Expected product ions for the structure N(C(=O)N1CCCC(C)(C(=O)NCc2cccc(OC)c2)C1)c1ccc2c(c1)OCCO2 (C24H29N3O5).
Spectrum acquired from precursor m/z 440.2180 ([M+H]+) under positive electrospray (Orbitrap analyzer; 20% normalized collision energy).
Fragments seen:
m/z (Th) & abundance \\
98.096 & 6 \\
121.064 & 100 \\
261.160 & 6 \\
263.176 & 5 \\
289.155 & 88 \\
440.218 & 22 \\
